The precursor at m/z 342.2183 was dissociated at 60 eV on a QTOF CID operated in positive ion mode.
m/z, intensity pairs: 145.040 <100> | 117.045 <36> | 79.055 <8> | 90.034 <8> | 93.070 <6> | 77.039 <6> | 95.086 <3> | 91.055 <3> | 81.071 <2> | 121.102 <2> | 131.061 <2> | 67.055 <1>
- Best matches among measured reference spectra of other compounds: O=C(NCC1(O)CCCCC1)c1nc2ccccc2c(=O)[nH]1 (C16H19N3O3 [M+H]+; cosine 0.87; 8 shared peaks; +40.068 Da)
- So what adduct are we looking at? [M+H]+
- Formula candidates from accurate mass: C13H27N9S (0.0 ppm), C17H28FN3O3 (-1.3 ppm), C20H27N3O2 (+2.0 ppm); 30 CHNOPSFCl formulas within 10 ppm
- Anyone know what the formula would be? C20H27N3O2
- What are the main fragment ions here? 145.040 C8H5N2O+; 117.045 C7H5N2+; 93.070 C7H9+; 79.055 C6H7+; 77.039 C6H5+
- Propose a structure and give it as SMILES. CCOC1CC(N(C)C(=O)c2c[nH]c3cccnc23)C12CCCCC2
